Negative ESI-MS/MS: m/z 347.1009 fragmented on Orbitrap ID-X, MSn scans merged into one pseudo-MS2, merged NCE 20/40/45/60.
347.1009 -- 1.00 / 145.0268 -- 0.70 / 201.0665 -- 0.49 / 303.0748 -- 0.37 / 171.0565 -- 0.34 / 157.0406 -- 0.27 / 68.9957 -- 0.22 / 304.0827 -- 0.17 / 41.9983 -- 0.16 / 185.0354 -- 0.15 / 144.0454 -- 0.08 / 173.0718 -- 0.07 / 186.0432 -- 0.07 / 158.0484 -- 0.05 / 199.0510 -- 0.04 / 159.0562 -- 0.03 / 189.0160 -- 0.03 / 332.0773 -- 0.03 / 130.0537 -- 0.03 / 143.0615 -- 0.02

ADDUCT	[M-H]-
NEUTRAL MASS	348.1086
FORMULA	C18H15F3N2O2
DIAGNOSTIC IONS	41.9983 = cyanate
RDBE	11
SMILES	CN1C(=O)CCc2cc(NC(=O)c3ccc(C(F)(F)F)cc3)ccc21
NAME	N-(1-methyl-2-oxo-1,2,3,4-tetrahydroquinolin-6-yl)-4-(trifluoromethyl)benzamide
